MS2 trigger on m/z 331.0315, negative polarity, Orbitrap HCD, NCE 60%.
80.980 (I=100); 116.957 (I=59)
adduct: [M-H]-
neutral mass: 332.0386
candidate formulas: C16H13ClN2O2S (+0.5 ppm), C9H13ClN8S2 (-1.6 ppm), C10H14F2O8S (+3.1 ppm), C20H10FO2P (-4.4 ppm); 54 CHNOPSFCl formulas within 5 ppm
formula: C16H13ClN2O2S
precursor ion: C16H12ClN2O2S-
fragments: 116.957 C4H2ClS-; 80.980 C4HS-
smiles: Cc1coc(-c2cc(NC(=O)c3ccc(Cl)s3)ccc2C)n1
